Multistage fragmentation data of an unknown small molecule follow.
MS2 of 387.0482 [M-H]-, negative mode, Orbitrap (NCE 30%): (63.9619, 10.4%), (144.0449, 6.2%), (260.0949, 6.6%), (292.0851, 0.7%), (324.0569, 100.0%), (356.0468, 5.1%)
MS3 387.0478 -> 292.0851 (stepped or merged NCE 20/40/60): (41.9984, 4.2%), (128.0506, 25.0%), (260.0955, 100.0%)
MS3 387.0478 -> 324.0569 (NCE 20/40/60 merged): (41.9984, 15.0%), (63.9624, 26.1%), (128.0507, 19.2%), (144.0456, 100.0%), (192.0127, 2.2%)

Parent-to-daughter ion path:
C18H15N2O4S2- -(CH3OS)-> C17H12N2O3S-
From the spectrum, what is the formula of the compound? C18H16N2O4S2. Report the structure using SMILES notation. C[S+]([O-])Cc1cccc(C(=O)NS(=O)(=O)c2cccc3ncccc23)c1.
